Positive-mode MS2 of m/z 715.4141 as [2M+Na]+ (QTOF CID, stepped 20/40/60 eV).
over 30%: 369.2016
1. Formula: C17H26N6O2
2. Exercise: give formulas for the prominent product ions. 369.2016 C17H26N6NaO2+
